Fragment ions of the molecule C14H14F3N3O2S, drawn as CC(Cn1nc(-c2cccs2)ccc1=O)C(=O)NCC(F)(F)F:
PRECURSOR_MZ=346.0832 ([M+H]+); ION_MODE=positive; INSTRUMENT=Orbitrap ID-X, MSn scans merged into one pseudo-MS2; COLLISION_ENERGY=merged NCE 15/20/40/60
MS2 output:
* (41.0385; 11)
* (69.0332; 45)
* (179.0273; 8)
* (247.0534; 100)
* (346.0827; 11)
